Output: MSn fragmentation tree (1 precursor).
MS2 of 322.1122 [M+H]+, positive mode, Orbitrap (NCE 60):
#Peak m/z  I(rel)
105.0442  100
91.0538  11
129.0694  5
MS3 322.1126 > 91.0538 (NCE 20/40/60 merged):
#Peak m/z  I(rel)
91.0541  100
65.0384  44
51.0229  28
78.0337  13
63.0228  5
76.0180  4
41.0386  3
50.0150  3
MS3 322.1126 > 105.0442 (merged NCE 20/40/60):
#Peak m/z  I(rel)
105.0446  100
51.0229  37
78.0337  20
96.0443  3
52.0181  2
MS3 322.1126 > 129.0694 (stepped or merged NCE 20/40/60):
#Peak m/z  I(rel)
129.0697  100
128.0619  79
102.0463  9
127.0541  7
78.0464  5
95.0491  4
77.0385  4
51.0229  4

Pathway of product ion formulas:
C17H16N5S+ -(C10H9N5S)-> C7H7+
Question: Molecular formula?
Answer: C17H15N5S
Question: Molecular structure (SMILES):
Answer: c1ccc(CCCc2nn3c(-c4cccnc4)nnc3s2)cc1
